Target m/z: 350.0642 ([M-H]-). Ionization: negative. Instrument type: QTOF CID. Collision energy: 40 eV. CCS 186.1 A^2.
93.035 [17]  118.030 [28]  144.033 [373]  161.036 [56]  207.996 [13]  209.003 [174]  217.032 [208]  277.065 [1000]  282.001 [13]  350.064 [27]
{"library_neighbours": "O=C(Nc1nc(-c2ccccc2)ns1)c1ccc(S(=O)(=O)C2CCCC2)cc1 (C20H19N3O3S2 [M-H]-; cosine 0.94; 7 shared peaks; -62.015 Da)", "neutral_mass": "351.0711", "formula": "C15H17N3O3S2", "rdbe": "9", "smiles": "O=S(=O)(c1ccc(C(=O)Nc2nc(C)ns2)cc1)C1CCCC1"}
